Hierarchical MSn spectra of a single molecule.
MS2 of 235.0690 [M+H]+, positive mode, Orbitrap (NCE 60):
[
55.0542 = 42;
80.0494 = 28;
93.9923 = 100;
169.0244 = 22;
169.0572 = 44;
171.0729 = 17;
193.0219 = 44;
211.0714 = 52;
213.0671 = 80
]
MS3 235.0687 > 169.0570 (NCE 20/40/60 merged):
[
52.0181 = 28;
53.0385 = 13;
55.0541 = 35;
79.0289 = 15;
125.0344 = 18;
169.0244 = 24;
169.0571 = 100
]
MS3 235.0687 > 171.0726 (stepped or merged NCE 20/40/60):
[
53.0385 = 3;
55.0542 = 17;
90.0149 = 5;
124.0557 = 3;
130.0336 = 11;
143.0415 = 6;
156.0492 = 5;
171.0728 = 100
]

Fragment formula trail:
C9H10F3N2O2+ -(CH3FO2)-> C8H7F2N2+
C9H10F3N2O2+ -(CHFO2)-> C8H9F2N2+
- Predicted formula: C9H9F3N2O2
- Structure, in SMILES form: O=C(O)c1c(C(F)(F)F)nc2n1CCCC2
